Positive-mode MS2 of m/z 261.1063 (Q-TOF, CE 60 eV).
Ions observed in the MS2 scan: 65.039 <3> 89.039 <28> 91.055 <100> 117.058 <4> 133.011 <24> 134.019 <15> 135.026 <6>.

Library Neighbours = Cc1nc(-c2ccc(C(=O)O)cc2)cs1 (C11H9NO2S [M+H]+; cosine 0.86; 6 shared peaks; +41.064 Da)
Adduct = [M+H]+
Formula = C14H16N2OS
Precursor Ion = C14H17N2OS+
Smiles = Cc1nc(-c2ccccc2)c(C(=O)NC(C)C)s1
